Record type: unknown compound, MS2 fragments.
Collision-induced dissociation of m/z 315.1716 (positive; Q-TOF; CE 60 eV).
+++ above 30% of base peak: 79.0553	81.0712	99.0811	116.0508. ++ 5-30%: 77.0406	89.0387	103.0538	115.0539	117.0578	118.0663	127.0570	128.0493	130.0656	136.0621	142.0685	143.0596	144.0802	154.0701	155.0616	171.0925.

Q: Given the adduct [M+H]+, what is the neutral mass? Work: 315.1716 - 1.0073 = 314.1643 Da.
With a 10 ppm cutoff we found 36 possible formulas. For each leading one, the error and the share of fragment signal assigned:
C8H23FN8O2S -1.7 ppm, 87%
C18H22N2O3 +4.1 ppm, 92%
C11H19FN8O2 +9.0 ppm, 88%
Record: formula C18H22N2O3; mass accuracy +4.1 ppm; RDBE 9; chosen by fragment support.
Formulas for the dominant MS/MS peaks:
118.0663 C8H8N+, loss of C10H15NO3
116.0508 C8H6N+, loss of C10H17NO3
99.0811 C6H11O+, loss of C12H12N2O2
81.0712 C6H9+, loss of C12H14N2O3
79.0553 C6H7+, loss of C12H16N2O3
Final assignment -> 3-[4-(3-methyloxane-3-carbonyl)morpholin-2-yl]benzonitrile, C18H22N2O3, CC1(C(=O)N2CCOC(c3cccc(C#N)c3)C2)CCCOC1
